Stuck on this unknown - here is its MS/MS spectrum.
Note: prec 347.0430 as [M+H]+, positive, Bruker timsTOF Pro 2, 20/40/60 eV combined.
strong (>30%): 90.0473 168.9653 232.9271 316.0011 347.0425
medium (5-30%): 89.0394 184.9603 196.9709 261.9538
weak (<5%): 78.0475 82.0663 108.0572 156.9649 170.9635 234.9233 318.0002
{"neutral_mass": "346.0351", "formula": "C13H19BrN2O2S", "name": "1-(2-bromo-4-methylbenzenesulfonyl)-N-methylpiperidin-3-amine", "smiles": "CNC1CCCN(S(=O)(=O)c2ccc(C)cc2Br)C1"}
